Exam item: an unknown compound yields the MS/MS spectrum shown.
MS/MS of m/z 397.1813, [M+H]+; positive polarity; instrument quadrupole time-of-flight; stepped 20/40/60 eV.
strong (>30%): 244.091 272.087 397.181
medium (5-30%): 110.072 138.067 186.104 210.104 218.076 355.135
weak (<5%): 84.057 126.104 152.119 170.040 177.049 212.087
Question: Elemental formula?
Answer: C20H24N6OS
Question: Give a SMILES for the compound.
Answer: CC(Sc1nc(C2CC2)n(-c2ccccc2)n1)C(=O)Nc1ccnn1C(C)C
